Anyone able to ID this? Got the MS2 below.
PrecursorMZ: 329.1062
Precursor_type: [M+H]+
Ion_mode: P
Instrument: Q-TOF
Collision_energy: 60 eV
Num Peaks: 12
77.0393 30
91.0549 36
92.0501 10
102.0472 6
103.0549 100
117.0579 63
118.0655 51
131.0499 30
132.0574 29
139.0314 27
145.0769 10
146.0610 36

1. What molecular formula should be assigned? C18H17ClN2O2
2. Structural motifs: amide, benzene ring, pyridine, aryl chloride
3. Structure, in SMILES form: O=C(NC1CCOc2c(Cl)cccc21)c1cccnc1C1CC1
